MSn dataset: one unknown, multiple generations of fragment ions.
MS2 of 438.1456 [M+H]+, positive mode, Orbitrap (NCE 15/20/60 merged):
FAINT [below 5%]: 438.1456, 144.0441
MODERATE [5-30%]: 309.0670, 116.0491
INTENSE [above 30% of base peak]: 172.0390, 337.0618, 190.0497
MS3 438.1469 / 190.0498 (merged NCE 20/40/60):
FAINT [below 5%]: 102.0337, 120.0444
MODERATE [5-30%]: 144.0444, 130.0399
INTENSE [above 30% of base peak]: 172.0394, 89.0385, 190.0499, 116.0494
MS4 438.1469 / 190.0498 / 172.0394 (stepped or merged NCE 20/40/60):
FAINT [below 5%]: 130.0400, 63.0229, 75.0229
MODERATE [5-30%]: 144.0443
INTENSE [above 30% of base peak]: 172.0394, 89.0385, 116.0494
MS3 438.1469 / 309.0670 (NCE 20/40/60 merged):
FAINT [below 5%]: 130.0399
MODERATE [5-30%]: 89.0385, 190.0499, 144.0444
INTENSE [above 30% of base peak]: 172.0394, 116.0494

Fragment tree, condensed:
C23H21FN3O5+, minus C6H11NO2 gives C17H10FN2O3+
{"formula": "C23H20FN3O5", "smiles": "O=C(Cn1c(=O)n(-c2ccc(F)cc2)c(=O)c2oc3ccccc3c21)NCC1CCCO1"}
